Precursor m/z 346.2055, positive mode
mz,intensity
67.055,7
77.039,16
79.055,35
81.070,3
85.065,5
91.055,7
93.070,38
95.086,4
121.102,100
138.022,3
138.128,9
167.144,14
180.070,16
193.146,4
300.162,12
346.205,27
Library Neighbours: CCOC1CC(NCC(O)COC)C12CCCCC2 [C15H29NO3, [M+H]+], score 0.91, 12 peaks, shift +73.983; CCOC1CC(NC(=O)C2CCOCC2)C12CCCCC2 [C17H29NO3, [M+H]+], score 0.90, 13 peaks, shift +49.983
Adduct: [M+H]+
Candidate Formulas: C19H33Cl2N (-2.3 ppm), C17H31NO4S (+2.4 ppm), C15H30F3NO2S (+9.5 ppm); 26 CHNOPSFCl formulas within 10 ppm
Formula: C17H31NO4S
Smiles: CCOC1CC(NC(=O)C(C)S(=O)(=O)C(C)C)C12CCCCC2
Instrument: Bruker timsTOF Pro 2
Collision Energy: 20/40/60 eV combined
Ccs: 180.7
